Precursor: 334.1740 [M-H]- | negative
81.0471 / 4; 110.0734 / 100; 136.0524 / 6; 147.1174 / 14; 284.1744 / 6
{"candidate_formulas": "C10H25ClF3N7 (+0.2 ppm), C13H29N5OS2 (-0.2 ppm), C18H23F2N3O (+1.1 ppm), C14H30N3O2PS (+4.9 ppm), C13H23F6N3 (+5.0 ppm); 28 CHNOPSFCl formulas within 10 ppm", "formula": "C18H23F2N3O", "fragments": "284.1744 C17H22N3O-; 147.1174 C11H15-; 136.0524 C6H6N3O-", "smiles": "CCC(C)C(C(=O)NCCc1nccn1C(F)F)c1ccccc1", "instrument": "Bruker timsTOF Pro 2", "collision_energy": "40 eV", "ccs": "179.6"}
